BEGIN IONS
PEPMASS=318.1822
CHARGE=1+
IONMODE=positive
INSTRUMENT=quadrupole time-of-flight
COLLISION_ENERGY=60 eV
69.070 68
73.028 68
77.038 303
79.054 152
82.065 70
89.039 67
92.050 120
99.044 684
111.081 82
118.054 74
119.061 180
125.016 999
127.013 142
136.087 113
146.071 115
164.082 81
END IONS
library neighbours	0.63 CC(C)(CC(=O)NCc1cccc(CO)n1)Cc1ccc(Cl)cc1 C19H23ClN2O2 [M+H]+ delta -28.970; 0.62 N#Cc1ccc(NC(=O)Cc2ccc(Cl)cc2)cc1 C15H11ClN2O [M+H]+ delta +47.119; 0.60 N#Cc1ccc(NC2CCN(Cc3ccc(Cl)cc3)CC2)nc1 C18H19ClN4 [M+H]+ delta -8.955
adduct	[M+H]+
candidate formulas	C14H24FN3O4 (-0.5 ppm), C8H25FN7O3P (+2.7 ppm), C17H23N3O3 (+3.1 ppm), C11H25F2N3O5 (-4.1 ppm), C12H24ClN7O (+5.8 ppm); 23 CHNOPSFCl formulas within 10 ppm
formula	C17H23N3O3
precursor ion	C17H24N3O3+
smiles	OCCn1nc(-c2ccoc2C)cc1NC(=O)C(C)CC(=C)C
